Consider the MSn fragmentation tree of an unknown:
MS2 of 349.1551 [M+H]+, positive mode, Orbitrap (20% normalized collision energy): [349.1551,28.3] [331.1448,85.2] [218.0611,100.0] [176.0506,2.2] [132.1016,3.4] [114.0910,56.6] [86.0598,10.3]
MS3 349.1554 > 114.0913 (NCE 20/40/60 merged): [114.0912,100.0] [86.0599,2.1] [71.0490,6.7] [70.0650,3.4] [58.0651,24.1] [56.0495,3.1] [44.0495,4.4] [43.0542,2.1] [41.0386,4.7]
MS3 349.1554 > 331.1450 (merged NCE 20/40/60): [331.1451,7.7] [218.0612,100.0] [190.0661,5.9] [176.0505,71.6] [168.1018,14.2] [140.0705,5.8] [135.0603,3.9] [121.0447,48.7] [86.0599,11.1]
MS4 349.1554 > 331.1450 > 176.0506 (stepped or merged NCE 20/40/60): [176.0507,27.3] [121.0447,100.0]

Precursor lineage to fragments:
C18H22FN2O4+ -(C12H10FNO3)-> C6H12NO+
C18H22FN2O4+ -(H2O)-> C18H20FN2O3+ -(C8H13NO2)-> C10H7FNO+
{"formula": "C18H21FN2O4", "smiles": "C(CC(=O)N1CCOCC1CCO)c1ncc(-c2ccccc2F)o1"}
